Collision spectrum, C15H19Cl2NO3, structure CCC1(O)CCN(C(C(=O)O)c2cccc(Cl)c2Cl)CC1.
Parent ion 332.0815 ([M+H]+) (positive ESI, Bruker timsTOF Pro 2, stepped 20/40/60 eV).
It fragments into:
#mz  abundance  Ion
332.083  1000  C15H20Cl2NO3+
314.072  137  C15H18Cl2NO2+
231.993  217  C9H8Cl2NO2+
185.988  98  C8H6Cl2N+
174.972  182  C7H5Cl2O+
158.977  96  C7H5Cl2+
146.977  100  C6H5Cl2+
111.000  169  C6H4Cl+
